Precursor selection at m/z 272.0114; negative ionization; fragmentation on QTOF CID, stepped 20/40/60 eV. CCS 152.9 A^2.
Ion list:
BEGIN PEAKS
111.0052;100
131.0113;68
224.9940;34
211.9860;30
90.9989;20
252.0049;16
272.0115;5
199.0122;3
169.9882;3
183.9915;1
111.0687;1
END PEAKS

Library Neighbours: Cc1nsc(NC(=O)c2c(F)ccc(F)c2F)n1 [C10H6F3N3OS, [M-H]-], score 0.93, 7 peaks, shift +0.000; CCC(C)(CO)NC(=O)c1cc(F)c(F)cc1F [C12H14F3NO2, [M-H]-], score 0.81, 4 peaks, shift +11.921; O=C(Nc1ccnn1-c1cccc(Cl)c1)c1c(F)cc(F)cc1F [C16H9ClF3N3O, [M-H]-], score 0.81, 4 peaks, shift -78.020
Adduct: [M-H]-
Candidate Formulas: C10H6F3N3OS (+1.1 ppm), C10H9FNO5P (-5.7 ppm), C10HF2N7O (-8.7 ppm); 42 CHNOPSFCl formulas within 10 ppm
Formula: C10H6F3N3OS
Fragments: 252.0049 C10H4F2N3OS-; 224.9940 C9H3F2N2OS-; 131.0113 C6H2F3-; 111.0052 C6HF2-; 90.9989 C6F-
Smiles: Cc1nsc(NC(=O)c2c(F)cc(F)cc2F)n1
